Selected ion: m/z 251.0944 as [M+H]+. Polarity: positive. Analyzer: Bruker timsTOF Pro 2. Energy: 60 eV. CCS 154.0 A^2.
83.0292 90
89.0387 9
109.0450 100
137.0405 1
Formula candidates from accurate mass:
C11H11FN4O2 (+2.1 ppm), C11H19FOS2 (+4.0 ppm), C9H16FN2O3P (-4.5 ppm); 18 CHNOPSFCl formulas within 10 ppm
Suggest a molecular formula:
C11H11FN4O2
Degrees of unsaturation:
8
Molecular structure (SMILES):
COc1nc(NC(=O)c2cc(C)cc(F)c2)n[nH]1
